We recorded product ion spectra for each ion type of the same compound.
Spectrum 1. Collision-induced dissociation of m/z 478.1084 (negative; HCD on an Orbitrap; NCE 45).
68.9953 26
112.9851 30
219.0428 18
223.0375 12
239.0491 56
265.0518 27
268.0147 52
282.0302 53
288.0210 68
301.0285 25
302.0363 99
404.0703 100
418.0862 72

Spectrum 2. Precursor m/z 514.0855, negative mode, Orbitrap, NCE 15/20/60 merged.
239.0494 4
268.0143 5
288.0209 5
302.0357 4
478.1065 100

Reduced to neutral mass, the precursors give 479.1157 from 478.1084 as [M-H]-, 479.1161 from 514.0855 as [M+Cl]-.
Formula	C24H19ClFN5O3
Fragments	from the [M-H]- precursor, 418.0862 C22H14ClFN5O-, 404.0703 C24H11ClN5-
Smiles	N#Cc1ccc(Cn2nc(-c3cc(Cl)c(NCC(O)CO)nc3F)c3ccccc3c2=O)cc1
Name	HBV-IN-4
